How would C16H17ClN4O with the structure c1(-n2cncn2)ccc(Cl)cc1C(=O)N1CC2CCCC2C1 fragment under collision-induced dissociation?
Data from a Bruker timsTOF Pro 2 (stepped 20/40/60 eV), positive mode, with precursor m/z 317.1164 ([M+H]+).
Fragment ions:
123.0001 (4, C7H4Cl+), 123.9954 (44, C6H3ClN+), 151.9903 (4, C7H3ClNO+), 179.0009 (5), 206.0120 (100, C9H5ClN3O+), 317.1173 (6, C16H18ClN4O+)
Collision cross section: 170.9
